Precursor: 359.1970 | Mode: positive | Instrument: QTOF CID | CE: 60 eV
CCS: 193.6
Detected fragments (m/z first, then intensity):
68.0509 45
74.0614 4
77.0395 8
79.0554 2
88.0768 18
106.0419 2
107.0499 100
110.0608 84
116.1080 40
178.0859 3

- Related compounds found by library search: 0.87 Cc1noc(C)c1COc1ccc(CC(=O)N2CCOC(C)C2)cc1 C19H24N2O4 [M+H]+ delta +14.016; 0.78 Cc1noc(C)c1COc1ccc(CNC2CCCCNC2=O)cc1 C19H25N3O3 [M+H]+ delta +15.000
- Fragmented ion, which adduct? [M+H]+
- Neutral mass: 358.1893
- Deduce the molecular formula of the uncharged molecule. C20H26N2O4
- Determine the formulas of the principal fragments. 178.0859 C10H12NO2+, 116.1080 C6H14NO+, 110.0608 C6H8NO+, 107.0499 C7H7O+, 88.0768 C4H10NO+, 77.0395 C6H5+, 74.0614 C3H8NO+, 68.0509 C4H6N+
- Are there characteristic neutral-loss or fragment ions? 107.0499 = hydroxybenzyl, 77.0395 = phenyl
- Substructures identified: amide, benzene ring
- Structural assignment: Cc1noc(C)c1COc1ccc(CC(=O)N2CCOCCC2C)cc1
